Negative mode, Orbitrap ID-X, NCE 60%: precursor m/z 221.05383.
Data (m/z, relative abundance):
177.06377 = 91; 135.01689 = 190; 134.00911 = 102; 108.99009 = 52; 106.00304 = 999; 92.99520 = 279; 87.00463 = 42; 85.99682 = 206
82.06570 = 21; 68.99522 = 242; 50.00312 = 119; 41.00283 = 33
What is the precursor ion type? [M-H]-. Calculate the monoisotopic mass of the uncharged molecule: 222.0616. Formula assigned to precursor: C8H8F3N2O2-. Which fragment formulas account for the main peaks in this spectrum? 177.06377 C7H8F3N2-; 135.01689 C4H2F3N2-; 134.00911 C4HF3N2-; 68.99522 CF3-. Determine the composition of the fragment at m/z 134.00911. C4HF3N2-. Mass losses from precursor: CO2 (carbon dioxide) to 177.06377. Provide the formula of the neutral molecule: C8H9F3N2O2. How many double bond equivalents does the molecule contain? 4. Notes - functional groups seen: carboxylic acid, pyrazole, trifluoromethyl. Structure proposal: C(F)(F)(F)c1c(C(=O)O)cnn1C(C)C.
